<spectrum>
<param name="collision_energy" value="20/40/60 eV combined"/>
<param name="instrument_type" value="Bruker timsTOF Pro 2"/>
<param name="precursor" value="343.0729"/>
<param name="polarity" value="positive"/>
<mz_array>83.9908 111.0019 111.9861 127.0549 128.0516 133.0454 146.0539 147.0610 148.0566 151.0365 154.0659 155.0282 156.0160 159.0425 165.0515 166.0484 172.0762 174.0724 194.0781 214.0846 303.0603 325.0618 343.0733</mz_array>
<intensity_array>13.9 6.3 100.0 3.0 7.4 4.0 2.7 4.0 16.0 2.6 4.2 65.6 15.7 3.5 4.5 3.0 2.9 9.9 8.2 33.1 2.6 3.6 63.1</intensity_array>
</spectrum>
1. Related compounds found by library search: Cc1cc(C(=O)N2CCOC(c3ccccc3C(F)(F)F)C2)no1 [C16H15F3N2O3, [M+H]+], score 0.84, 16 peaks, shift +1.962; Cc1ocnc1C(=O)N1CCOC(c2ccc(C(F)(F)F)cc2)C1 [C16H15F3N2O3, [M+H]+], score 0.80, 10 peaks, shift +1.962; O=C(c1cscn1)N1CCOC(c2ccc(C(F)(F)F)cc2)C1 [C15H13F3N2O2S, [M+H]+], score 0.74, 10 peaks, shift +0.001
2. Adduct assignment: [M+H]+
3. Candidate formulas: C15H13F3N2O2S (+1.9 ppm), C13H15F4O4P (+3.6 ppm), C10H12Cl2N10 (+9.6 ppm); 118 CHNOPSFCl formulas within 10 ppm
4. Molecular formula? C15H13F3N2O2S
5. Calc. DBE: 9
6. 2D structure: O=C(c1cscn1)N1CCOC(c2ccccc2C(F)(F)F)C1
7. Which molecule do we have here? 4-(1,3-thiazole-4-carbonyl)-2-[2-(trifluoromethyl)phenyl]morpholine
